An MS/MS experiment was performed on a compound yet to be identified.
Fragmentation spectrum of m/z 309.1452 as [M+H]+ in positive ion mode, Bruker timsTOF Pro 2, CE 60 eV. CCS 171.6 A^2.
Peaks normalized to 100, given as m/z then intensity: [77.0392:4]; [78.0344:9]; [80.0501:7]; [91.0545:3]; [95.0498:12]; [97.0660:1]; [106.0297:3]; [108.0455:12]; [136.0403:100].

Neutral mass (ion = [M+H]+): 309.1452 - 1.0073 = 308.1379 Da.
31 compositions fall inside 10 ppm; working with C15H20N2O5 (+2.3 ppm; RDBE 7).
Main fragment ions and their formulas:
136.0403 C7H6NO2+, loss of C8H15NO3
108.0455 C6H6NO+, loss of C9H15NO4
95.0498 C6H7O+, loss of C9H14N2O4
80.0501 C5H6N+, loss of C10H15NO5
78.0344 C5H4N+, loss of C10H17NO5
The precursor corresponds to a C15H20N2O5 species with structure Cn1cccc(C(=O)NCC(C(=O)O)C2CCOCC2)c1=O.
Isomers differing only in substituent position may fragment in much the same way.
